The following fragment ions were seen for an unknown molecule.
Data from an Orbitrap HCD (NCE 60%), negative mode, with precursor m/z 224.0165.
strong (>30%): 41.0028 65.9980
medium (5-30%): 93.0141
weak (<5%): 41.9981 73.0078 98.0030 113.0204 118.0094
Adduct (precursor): [M-H]-. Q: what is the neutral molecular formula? C10H5F2NO3. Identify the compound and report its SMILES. c1cc(F)c(-c2cc(C(=O)O)on2)c(F)c1.
